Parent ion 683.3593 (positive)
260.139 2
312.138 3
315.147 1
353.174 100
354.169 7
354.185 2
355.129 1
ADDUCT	[2M+Na]+
NEUTRAL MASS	330.1856
FORMULA	C18H23FN4O
PRECURSOR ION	C36H46F2N8NaO2+
RDBE	9
INSTRUMENT	Bruker timsTOF Pro 2
COLLISION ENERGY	40 eV
CCS	265.7
